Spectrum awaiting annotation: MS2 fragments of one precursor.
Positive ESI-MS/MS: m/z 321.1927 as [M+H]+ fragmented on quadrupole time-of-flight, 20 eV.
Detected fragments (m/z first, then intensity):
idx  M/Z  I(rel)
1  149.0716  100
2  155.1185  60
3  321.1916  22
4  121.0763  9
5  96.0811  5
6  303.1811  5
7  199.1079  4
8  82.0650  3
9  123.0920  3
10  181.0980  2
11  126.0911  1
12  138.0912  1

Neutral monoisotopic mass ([M+H]+): 321.1927 - 1.0073 = 320.1854 Da
At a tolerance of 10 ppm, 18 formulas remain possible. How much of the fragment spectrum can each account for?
C9H24N10OS -0.3 ppm, 48%
C16H24N4O3 +1.8 ppm, 100%
C10H25N8O2P +5.0 ppm, 48%
C9H21FN10O2 +6.6 ppm, 48%
We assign C16H24N4O3, which fits the MS/MS peaks best (+1.8 ppm; RDBE = 7).
Which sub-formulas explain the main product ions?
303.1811 C16H23N4O2+, loss of water (H2O)
155.1185 C8H15N2O+, loss of C8H10N2O2
149.0716 C8H9N2O+, loss of C8H16N2O2
121.0763 C7H9N2+, loss of C9H16N2O3
96.0811 C6H10N+, loss of C10H15N3O3
The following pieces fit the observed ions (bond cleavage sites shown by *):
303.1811 *C1(CC(=O)NC)CCCN(C(=O)c2cnn(C)c2C2CC2)C1
155.1185 *N1CCCC(*)(CC(=O)NC)C1
149.0716 *C(=O)c1cnn(C)c1C1CC1
121.0763 *c1cnn(C)c1C1CC1
Conclusion: 2-[1-(5-cyclopropyl-1-methyl-1H-pyrazole-4-carbonyl)-3-hydroxypiperidin-3-yl]-N-methylacetamide, C16H24N4O3, CNC(=O)CC1(O)CCCN(C(=O)c2cnn(C)c2C2CC2)C1.
